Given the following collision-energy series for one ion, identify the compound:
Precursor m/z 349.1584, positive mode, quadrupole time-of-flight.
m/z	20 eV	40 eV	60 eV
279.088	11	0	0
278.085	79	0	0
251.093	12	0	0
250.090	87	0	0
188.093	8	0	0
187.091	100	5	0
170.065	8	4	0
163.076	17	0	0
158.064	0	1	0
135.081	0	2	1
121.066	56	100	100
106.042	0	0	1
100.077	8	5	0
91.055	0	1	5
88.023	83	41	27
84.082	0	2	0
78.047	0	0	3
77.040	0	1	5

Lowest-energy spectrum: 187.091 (C8H15N2OS+) on top. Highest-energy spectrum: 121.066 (C8H9O+) on top.
What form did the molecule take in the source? [M+H]+
Which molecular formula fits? C18H24N2O3S
Compound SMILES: COc1ccc(CCC(=O)N2CSCC2C(=O)NCC2CC2)cc1
Library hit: N-(cyclopropylmethyl)-3-[3-(4-methoxyphenyl)propanoyl]-1,3-thiazolidine-4-carboxamide
